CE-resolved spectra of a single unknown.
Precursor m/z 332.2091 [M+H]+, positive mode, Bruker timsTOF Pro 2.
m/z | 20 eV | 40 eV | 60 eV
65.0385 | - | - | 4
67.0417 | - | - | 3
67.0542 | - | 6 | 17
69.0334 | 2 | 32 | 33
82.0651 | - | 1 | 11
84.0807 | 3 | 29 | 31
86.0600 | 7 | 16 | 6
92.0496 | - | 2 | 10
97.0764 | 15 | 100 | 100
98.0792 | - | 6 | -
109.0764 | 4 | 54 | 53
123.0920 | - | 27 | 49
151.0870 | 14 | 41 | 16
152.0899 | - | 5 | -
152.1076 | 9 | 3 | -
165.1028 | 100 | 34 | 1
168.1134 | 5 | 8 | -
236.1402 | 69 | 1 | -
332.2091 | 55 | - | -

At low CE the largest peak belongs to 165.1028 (C9H13N2O+); by high CE, 97.0764 (C5H9N2+) is largest.
Write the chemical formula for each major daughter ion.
236.1402 C12H18N3O2+; 165.1028 C9H13N2O+; 151.0870 C8H11N2O+; 123.0920 C7H11N2+; 109.0764 C6H9N2+; 97.0764 C5H9N2+; 86.0600 C4H8NO+; 84.0807 C5H10N+
From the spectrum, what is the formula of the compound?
C17H25N5O2
Inferred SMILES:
C1CCCC1(NC(=O)CC(C)n1nc(C)cc1C)c1noc(C)n1
What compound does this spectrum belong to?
3-(3,5-dimethyl-1H-pyrazol-1-yl)-N-[1-(5-methyl-1,2,4-oxadiazol-3-yl)cyclopentyl]butanamide
